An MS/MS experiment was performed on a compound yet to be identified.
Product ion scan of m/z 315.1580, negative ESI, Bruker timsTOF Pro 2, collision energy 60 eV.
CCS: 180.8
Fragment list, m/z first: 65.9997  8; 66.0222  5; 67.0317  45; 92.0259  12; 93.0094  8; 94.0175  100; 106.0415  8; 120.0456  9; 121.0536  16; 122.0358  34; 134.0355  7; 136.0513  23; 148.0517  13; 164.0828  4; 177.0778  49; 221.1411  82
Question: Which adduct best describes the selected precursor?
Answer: [M-H]-
Question: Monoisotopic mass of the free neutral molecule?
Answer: 316.1648
Question: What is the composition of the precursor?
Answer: C15H19N6O2-
Question: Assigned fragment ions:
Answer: 221.1411 C11H17N4O-, 177.0778 C8H9N4O-, 67.0317 C3H3N2-
Question: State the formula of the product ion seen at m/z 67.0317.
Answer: C3H3N2-
Question: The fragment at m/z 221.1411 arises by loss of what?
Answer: C4H2N2O
Question: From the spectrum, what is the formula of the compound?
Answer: C15H20N6O2
Question: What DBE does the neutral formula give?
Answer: 9
Question: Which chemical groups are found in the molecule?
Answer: amide, piperazine, pyrazole
Question: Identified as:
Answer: 2-propyl-1,4-bis(1H-pyrazole-4-carbonyl)piperazine
Question: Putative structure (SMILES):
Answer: CCCC1CN(C(=O)c2cn[nH]c2)CCN1C(=O)c1cn[nH]c1
